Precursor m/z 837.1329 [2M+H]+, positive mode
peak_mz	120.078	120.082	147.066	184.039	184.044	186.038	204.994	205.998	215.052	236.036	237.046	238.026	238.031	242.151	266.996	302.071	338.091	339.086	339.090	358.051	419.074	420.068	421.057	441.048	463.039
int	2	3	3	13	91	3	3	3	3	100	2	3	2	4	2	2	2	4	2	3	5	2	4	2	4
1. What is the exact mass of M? 418.0633
2. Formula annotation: C17H17F3N2O3S2
3. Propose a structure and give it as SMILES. c1cc(S(N)(=O)=O)ccc1C(C)N(C)C(=O)c1ccc(SC(F)(F)F)cc1
4. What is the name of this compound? N-methyl-N-[1-(4-sulfamoylphenyl)ethyl]-4-[(trifluoromethyl)sulfanyl]benzamide
5. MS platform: Bruker timsTOF Pro 2
6. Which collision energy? 60 eV
7. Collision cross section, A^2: 264.0
